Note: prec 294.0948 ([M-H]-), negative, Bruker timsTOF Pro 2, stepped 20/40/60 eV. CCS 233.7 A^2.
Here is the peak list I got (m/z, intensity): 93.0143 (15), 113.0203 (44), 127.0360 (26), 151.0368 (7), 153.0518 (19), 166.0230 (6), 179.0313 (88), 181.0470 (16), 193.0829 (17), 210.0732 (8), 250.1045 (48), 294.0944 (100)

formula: C15H15F2NO3
precursor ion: C15H14F2NO3-
fragments: 250.1045 C14H14F2NO-; 210.0732 C11H10F2NO-; 181.0470 C10H7F2O-; 179.0313 C10H5F2O-; 153.0518 C9H7F2-; 127.0360 C7H5F2-; 113.0203 C6H3F2-; 93.0143 C6H2F-
smiles: O=C(O)CN(C(=O)C1CC1c1ccc(F)c(F)c1)C1CC1
